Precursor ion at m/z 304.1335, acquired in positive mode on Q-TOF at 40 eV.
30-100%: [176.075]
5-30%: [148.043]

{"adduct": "[M+H]+", "neutral_mass": "303.1253", "formula": "C12H21N3O4S", "groups": "amide; lactam; sulfone; tertiary amine; piperazine", "name": "3-{ethyl[2-oxo-2-(3-oxopiperazin-1-yl)ethyl]amino}-1lambda6-thiolane-1,1-dione", "smiles": "N1(C(=O)CN(CC)C2CCS(=O)(=O)C2)CCNC(=O)C1"}
